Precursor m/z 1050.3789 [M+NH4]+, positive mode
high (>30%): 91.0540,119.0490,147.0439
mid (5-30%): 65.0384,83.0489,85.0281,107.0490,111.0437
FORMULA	C49H60O24
FRAGMENTS	147.0439 C9H7O2+; 119.0490 C8H7O+; 111.0437 C6H7O2+; 107.0490 C7H7O+; 91.0540 C7H7+; 85.0281 C4H5O2+; 83.0489 C5H7O+; 65.0384 C5H5+
DIAGNOSTIC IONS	147.0439 = coumaroyl acylium; 107.0490 = hydroxybenzyl; 91.0540 = benzyl/tropylium
CLASS	Carbohydrates and carbohydrate conjugates
SMILES	C(CC(=O)c1c(OC2OC(CO)C(O)C2O)cc(O)c(C2OC(C)C(OC3OC(C)C(OC4OC(C)C(OC(C)=O)C(O)C4O)C(OC(=O)C=Cc4ccc(O)cc4)C3O)C(O)C2O)c1O)c1ccc(O)cc1
INSTRUMENT	Orbitrap ID-X
COLLISION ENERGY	60% (normalized)
